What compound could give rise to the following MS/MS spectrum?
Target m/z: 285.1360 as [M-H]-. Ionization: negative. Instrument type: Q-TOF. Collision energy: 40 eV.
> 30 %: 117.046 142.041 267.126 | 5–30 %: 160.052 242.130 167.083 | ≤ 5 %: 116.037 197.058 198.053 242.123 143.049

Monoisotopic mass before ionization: 286.1430
Composition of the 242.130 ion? C14H16N3O-
Formula: C15H18N4O2
Ring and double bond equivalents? 9
2D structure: CC1CCN(C(=O)c2cc3cccnc3[nH]2)C(C(N)=O)C1
